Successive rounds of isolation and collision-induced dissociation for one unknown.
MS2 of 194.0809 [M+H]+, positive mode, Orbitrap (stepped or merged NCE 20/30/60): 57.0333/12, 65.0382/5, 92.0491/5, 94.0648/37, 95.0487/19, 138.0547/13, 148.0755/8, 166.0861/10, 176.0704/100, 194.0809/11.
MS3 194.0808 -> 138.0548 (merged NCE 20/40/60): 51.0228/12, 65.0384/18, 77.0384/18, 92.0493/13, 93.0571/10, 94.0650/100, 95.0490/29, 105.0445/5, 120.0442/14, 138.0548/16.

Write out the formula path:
C10H12NO3+ -(C3H4O)-> C7H8NO2+
Question: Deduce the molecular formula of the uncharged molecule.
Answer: C10H11NO3
Question: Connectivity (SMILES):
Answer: CCC(=O)Nc1cccc(C(=O)O)c1
